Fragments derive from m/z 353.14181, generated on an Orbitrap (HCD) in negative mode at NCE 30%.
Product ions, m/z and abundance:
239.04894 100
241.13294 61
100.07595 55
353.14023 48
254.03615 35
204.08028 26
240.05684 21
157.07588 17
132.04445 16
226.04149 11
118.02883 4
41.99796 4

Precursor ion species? [M-H]-. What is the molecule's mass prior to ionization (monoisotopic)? 354.1499. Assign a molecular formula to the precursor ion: C21H22ClN2O-. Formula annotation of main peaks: 241.13294 C15H17N2O-, 240.05684 C15H11ClN-, 204.08028 C15H10N-, 157.07588 C10H9N2-, 100.07595 C5H10NO-. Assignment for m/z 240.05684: C15H11ClN-. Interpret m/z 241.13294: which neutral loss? C6H5Cl. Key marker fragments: 41.99796 = cyanate. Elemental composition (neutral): C21H23ClN2O. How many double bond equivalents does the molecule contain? 11. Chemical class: Indoles and derivatives / Indoles. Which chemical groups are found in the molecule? amide, benzene ring, indole, aryl chloride. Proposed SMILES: CC(C)CC(=O)NCC(c1ccccc1Cl)c1c[nH]c2ccccc12.
